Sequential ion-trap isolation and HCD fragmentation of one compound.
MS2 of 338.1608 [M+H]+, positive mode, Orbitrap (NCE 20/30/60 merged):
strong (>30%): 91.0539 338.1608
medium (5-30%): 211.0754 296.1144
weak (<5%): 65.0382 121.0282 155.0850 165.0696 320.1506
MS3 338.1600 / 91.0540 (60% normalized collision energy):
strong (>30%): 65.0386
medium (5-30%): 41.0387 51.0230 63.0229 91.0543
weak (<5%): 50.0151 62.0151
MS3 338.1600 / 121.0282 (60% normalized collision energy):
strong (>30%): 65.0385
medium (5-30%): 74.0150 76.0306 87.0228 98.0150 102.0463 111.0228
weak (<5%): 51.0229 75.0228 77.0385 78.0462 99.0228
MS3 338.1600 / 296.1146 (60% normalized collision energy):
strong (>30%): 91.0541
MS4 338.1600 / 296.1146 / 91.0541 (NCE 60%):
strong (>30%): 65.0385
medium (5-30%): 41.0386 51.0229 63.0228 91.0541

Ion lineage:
C18H20N5O2+, minus C11H13N5O2 gives C7H7+
C18H20N5O2+, minus C11H15N5 gives C7H5O2+
C18H20N5O2+, minus C3H6 gives C15H14N5O2+, minus C8H7N5O2 gives C7H7+
Proposed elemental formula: C18H19N5O2
Structure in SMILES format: CCCn1nnc(NC(=O)c2cccc(OCc3ccccc3)c2)n1
